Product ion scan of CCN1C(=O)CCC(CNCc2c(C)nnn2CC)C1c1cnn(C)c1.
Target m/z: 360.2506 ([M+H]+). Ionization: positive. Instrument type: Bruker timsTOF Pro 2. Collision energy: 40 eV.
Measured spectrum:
+++ (>30%): [124.087 / 125.095 / 153.114]
++ (5-30%): [96.056 / 121.076 / 133.076 / 163.087 / 208.145]
CCS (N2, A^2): 186.4
